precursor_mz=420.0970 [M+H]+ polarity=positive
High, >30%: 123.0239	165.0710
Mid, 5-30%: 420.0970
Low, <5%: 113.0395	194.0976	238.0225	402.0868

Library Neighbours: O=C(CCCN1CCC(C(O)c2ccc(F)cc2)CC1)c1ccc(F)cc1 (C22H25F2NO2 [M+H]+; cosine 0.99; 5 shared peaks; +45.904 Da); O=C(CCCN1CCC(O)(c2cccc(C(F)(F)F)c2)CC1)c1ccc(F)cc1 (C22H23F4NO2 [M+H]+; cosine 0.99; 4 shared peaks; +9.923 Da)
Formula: C21H23BrFNO2
Precursor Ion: C21H24BrFNO2+
Neutral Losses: H2O (water) to 402.0868
Class: Organic oxygen compounds > Organooxygen compounds > Carbonyl compounds
Smiles: O=C(CCCN1CCC(O)(c2ccc(Br)cc2)CC1)c1ccc(F)cc1
Name: bromperidol
Instrument: Orbitrap ID-X
Collision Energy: stepped or merged NCE 20/30/60
